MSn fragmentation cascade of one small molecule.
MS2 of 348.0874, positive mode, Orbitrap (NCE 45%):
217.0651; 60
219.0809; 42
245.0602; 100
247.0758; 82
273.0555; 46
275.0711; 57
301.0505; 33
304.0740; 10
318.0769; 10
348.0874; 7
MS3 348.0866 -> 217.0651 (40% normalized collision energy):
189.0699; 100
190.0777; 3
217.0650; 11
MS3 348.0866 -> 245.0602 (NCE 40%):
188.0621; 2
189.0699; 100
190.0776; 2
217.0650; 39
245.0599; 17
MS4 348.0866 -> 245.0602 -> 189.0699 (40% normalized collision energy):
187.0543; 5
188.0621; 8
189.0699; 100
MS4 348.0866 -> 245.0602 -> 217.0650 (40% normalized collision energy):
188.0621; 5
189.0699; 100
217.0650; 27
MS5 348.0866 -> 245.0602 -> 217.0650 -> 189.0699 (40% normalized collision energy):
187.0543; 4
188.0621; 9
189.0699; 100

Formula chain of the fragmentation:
C20H14NO5+ -(C4H5NO4)-> C16H9O+
C20H14NO5+ -(C3H5NO3)-> C17H9O2+ -(C2O2)-> C15H9+
C20H14NO5+ -(C3H5NO3)-> C17H9O2+ -(CO)-> C16H9O+ -(CO)-> C15H9+
Which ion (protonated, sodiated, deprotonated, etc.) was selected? [M+H]+. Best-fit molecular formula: C20H13NO5. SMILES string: O=C1NCc2c1cc1ccc3c(c1c2-c1ccc2c(c1)OCO2)OCO3. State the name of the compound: Helioxanthin derivative 5-4-2.
